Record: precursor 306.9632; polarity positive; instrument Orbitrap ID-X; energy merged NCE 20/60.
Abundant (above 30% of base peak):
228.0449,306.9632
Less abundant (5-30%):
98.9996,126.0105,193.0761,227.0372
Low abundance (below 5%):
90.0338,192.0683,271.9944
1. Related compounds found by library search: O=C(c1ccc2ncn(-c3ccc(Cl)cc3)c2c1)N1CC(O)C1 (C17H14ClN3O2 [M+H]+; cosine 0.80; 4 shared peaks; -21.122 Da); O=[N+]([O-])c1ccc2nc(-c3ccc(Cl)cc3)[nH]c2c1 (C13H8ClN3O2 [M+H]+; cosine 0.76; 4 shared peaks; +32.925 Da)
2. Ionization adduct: [M+H]+
3. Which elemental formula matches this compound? C13H8BrClN2
4. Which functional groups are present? benzene ring, imidazole, aryl chloride, aryl bromide
5. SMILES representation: Clc1ccc2nc(-c3cccc(Br)c3)[nH]c2c1
